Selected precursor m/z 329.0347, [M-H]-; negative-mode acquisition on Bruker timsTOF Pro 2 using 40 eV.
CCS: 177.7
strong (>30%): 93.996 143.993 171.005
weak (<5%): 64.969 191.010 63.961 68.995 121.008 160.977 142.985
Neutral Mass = 330.0417
Precursor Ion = C11H13ClF3N2O2S-
Fragments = 171.005 C3H5F2N2O2S-; 143.993 C2H4F2NO2S-; 93.996 CH4NO2S-; 64.969 HO2S-; 63.961 O2S-
Formula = C11H14ClF3N2O2S
Rdbe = 4
Groups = sulfonamide; benzene ring; trifluoromethyl; aryl chloride
Smiles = CN(CCc1ccc(Cl)cc1)S(=O)(=O)NCC(F)(F)F
Name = {[2-(4-chlorophenyl)ethyl](methyl)sulfamoyl}(2,2,2-trifluoroethyl)amine
